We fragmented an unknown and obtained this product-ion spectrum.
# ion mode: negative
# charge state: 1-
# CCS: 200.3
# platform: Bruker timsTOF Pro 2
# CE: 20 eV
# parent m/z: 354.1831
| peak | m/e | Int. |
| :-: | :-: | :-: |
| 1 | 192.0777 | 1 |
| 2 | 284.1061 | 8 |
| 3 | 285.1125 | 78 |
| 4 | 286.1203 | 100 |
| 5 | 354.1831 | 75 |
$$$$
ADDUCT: [M-H]-
FRAGMENTS: 286.1203 C15H16N3O3-; 285.1125 C15H15N3O3-; 284.1061 C15H14N3O3-
NEUTRAL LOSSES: C5H8 (isoprene (C5H8)) to 286.1203
FORMULA: C20H25N3O3
SMILES: c1ccc(OCC=C(C)C)cc1C(=O)Nc1cc(C2CCOCC2)[nH]n1
